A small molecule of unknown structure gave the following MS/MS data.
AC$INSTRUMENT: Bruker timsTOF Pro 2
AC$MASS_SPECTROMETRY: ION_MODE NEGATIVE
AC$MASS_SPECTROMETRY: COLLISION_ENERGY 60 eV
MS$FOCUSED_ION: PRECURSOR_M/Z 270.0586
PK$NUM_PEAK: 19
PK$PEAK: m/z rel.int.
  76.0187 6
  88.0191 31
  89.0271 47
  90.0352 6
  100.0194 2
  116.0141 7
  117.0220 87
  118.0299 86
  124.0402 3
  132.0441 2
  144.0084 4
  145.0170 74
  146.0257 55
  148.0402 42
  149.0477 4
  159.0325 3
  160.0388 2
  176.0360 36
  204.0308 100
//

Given [M-H]-, one obtains M = 270.0586 + 1.0073 = 271.0659 Da.
Of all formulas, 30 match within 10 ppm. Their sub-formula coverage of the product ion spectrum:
C12H11F2NO4 +1.0 ppm, 100%
C8H10FN7OS +2.7 ppm, 100%
C6H12F2N5O3P +4.8 ppm, 95%
C12H14FNO3S -7.3 ppm, 100%
C9H11FN5O2P +9.0 ppm, 100%
Coverage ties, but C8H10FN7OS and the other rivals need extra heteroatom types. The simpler C12H11F2NO4 is right (+1.0 ppm; RDBE 7).
Product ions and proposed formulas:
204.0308 C10H6NO4-, loss of C2H4F2
159.0325 C9H5NO2-, loss of C3H5F2O2
Portions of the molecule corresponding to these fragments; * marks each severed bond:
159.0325 *Oc1c(OC)ccc2[nH]c(*)cc12
Answer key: methyl 4-(difluoromethoxy)-5-methoxy-1H-indole-2-carboxylate (C12H11F2NO4); SMILES COC(=O)c1cc2c(OC(F)F)c(OC)ccc2[nH]1
